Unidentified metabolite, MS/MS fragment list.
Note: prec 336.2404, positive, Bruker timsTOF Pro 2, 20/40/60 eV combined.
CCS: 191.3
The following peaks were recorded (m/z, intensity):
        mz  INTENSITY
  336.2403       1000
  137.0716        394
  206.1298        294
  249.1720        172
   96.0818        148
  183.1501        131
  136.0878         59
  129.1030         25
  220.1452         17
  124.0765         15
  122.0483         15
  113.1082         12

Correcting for [M+H]+, the parent compound comes out at 336.2404 - 1.0073 = 335.2331 Da.
The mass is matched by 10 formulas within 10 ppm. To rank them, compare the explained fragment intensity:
C14H30FN5O3 -0.4 ppm, 100%
C17H29N5O2 +3.0 ppm, 100%
C12H30ClN9 +5.5 ppm, 82%
Tied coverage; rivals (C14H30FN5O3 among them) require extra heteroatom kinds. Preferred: C17H29N5O2, +3.0 ppm, RDBE 6.
Major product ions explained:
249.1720 C13H21N4O+, loss of C4H9NO
206.1298 C11H16N3O+, loss of C6H14N2O
183.1501 C10H19N2O+, loss of C7H11N3O
137.0716 C7H9N2O+, loss of C10H21N3O
136.0878 C7H10N3+, loss of C10H20N2O2
96.0818 C6H10N+, loss of C11H20N4O2
Fragmentation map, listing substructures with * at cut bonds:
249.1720 *CN1CCC(NC(=O)c2cc(C(C)C)[nH]n2)CC1
183.1501 *C1CCN(CC(=O)NCCC)CC1
137.0716 *C(=O)c1cc(C(C)C)[nH]n1
96.0818 *CN1CCC(*)CC1
So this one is 5-(propan-2-yl)-N-{1-[(propylcarbamoyl)methyl]piperidin-4-yl}-1H-pyrazole-3-carboxamide, C17H29N5O2, with SMILES CCCNC(=O)CN1CCC(NC(=O)c2cc(C(C)C)[nH]n2)CC1.
